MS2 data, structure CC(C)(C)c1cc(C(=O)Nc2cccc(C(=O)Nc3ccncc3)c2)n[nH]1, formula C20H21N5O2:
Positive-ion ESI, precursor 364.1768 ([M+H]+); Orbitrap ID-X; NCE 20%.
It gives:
364.176:1.00  96.044:0.13  214.098:0.08  270.124:0.04  169.097:0.04
